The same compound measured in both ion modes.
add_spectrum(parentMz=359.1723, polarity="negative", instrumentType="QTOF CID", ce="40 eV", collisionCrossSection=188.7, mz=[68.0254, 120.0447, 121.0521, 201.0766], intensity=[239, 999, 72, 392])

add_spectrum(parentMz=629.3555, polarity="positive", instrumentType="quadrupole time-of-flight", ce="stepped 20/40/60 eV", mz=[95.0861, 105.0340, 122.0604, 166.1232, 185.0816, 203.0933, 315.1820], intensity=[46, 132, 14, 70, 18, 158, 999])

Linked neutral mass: 314.1741 from 359.1723 as [M+HCOO]-; 314.1741 from 629.3555 as [2M+H]+
1. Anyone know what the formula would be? C17H22N4O2
2. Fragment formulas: from the [M+HCOO]- precursor, 201.0766 C10H9N4O-, 121.0521 C5H5N4-, 120.0447 C7H6NO-, 68.0254 C2H2N3-
3. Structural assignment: C1(O)CCCCCC1n1cc(CNC(=O)c2ccccc2)nn1
